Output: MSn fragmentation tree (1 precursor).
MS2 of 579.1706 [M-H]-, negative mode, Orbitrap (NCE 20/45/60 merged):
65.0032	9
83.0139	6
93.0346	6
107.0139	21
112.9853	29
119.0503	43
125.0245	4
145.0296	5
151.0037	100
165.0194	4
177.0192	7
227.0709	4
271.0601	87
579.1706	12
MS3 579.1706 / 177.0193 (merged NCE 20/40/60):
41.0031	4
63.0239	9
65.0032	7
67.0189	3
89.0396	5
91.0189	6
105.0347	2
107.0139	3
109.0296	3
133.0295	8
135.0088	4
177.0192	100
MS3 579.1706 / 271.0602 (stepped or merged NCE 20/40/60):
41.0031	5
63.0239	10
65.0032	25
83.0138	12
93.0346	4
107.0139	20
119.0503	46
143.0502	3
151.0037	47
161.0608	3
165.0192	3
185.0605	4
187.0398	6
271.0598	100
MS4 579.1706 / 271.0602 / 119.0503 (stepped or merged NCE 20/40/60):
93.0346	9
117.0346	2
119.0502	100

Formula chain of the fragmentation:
C27H31O14-, minus C18H26O10 gives C9H5O4-
C27H31O14-, minus C12H20O9 gives C15H11O5-, minus C7H4O4 gives C8H7O-
1. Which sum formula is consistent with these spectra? C27H32O14
2. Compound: Naringenin-7-O-rutinoside
3. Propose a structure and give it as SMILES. CC1OC(OCC2OC(Oc3cc(O)c4c(c3)OC(c3ccc(O)cc3)CC4=O)C(O)C(O)C2O)C(O)C(O)C1O
4. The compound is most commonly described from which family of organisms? Rutaceae
